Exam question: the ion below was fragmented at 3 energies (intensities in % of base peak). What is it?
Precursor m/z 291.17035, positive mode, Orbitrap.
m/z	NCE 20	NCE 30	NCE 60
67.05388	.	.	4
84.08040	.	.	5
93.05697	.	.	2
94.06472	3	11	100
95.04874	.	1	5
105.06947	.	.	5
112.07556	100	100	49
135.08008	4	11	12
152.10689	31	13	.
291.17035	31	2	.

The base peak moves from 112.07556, C6H10NO+, at the lowest energy to 94.06472, C6H8N+, at the highest.
ADDUCT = [M+H]+
FORMULA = C16H22N2O3
SMILES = COc1cccc(CCNC(=O)C2CC3OCCC3N2)c1
